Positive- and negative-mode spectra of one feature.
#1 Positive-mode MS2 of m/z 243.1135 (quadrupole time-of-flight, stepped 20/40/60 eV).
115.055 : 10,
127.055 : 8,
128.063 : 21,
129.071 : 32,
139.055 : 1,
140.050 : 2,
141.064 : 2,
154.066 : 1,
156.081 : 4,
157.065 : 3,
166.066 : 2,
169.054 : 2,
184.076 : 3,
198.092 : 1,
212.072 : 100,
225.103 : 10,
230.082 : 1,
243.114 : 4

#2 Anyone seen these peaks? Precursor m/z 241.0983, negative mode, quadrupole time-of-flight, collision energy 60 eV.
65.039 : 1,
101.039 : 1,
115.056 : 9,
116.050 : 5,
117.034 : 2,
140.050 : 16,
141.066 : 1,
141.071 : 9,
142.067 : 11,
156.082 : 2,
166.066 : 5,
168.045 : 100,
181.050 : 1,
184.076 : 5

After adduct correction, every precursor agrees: 242.1062 from 243.1135 as [M+H]+; 242.1056 from 241.0983 as [M-H]-.
Formula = C14H14N2O2
Fragments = from the [M-H]- precursor, 184.076 C12H10NO-; 168.045 C11H6NO-; 166.066 C12H8N-; 142.067 C10H8N-; 140.050 C10H6N-
Smiles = CNC(=O)c1cc(-c2ccccc2)c(C)[nH]c1=O
Name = N,6-dimethyl-2-oxo-5-phenyl-1,2-dihydropyridine-3-carboxamide
